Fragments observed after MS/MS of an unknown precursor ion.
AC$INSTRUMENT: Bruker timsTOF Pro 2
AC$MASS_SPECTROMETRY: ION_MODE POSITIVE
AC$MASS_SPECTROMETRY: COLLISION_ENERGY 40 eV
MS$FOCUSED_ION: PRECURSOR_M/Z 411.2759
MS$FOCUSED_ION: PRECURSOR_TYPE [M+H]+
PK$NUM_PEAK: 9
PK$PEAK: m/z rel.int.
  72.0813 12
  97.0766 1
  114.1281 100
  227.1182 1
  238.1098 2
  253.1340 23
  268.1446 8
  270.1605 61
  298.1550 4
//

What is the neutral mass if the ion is [M+H]+? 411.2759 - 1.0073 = 410.2686 Da.
Taking C24H34N4O2 from the 44 candidates at 10 ppm (+1.1 ppm error, RDBE 10).
Breaking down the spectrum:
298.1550 C17H20N3O2+, loss of C7H15N
270.1605 C16H20N3O+, loss of C8H15NO
268.1446 C16H18N3O+, loss of C8H17NO
253.1340 C16H17N2O+, loss of C8H18N2O
114.1281 C7H16N+, loss of C17H19N3O2
72.0813 C4H10N+, loss of C20H25N3O2
Fragment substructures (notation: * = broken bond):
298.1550 *C(=O)N1CCC(c2nccc(-c3ccccc3OC)n2)CC1
270.1605 *N1CCC(c2nccc(-c3ccccc3OC)n2)CC1
268.1446 *N1CCC(c2nccc(-c3ccccc3OC)n2)CC1
253.1340 *CCC(CC*)c1nccc(-c2ccccc2OC)n1
This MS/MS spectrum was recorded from N1(C(=O)C(CCC)NC(C)C)CCC(c2nccc(-c3ccccc3OC)n2)CC1, which has the formula C24H34N4O2.
Stereochemistry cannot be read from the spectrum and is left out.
